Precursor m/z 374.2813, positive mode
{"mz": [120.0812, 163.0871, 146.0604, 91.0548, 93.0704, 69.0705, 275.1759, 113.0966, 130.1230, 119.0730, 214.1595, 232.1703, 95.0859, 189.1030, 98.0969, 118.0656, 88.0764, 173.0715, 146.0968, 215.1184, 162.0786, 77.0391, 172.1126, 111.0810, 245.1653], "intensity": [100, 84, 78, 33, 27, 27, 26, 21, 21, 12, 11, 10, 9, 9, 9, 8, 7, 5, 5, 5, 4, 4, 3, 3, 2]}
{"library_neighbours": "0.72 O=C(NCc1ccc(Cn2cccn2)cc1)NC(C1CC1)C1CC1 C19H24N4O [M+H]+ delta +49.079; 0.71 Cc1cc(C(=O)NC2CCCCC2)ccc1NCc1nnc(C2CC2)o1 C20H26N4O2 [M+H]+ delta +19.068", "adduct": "[M+H]+", "candidate_formulas": "C22H35N3O2 (+2.9 ppm), C15H32FN9O (+7.1 ppm), C20H34F3N3 (+9.5 ppm); 15 CHNOPSFCl formulas within 10 ppm", "formula": "C22H35N3O2", "groups": "tertiary amine, urea, benzene ring, piperidine", "smiles": "CC1CC(NC(=O)NCc2ccc(CN3CCCCC3C)cc2)CC(C)O1", "name": "3-(2,6-dimethyloxan-4-yl)-1-({4-[(2-methylpiperidin-1-yl)methyl]phenyl}methyl)urea", "instrument": "Bruker timsTOF Pro 2", "collision_energy": "40 eV", "ccs": "208.0"}
